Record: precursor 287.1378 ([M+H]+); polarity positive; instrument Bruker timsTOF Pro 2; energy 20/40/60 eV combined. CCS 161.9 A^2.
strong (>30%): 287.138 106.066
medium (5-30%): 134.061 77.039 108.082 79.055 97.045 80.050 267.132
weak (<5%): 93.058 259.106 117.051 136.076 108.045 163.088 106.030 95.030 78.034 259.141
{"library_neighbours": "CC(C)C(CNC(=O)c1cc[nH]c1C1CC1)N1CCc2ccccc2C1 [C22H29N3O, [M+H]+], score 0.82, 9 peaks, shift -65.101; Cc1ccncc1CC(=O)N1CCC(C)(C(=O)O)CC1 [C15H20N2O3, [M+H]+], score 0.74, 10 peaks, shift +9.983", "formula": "C14H17F3N2O", "fragments": "267.132 C14H17F2N2O+, 134.061 C8H8NO+, 93.058 C6H7N+, 80.050 C5H6N+", "smiles": "FC(F)(F)C1(CNC(=O)c2[nH]ccc2C2CC2)CCC1"}
